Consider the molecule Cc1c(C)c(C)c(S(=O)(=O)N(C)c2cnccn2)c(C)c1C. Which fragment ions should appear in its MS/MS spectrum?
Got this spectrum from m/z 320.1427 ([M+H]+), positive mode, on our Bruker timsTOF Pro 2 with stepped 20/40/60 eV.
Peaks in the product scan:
INTENSE (>30%) at m/z 80.037 [C4H4N2+] / 109.064 / 133.102 [C10H13+] / 148.125 [C11H16+] / 320.144 [C16H22N3O2S+].
MODERATE (5-30%) at m/z 91.054 / 105.070 / 108.056 [C5H6N3+] / 117.070 / 119.086 / 147.117 [C11H15+] / 256.181.
FAINT (<5%) at m/z 115.054 / 132.093 [C10H12+] / 149.097 / 159.112 / 164.120 / 225.136 / 226.135 / 241.158.
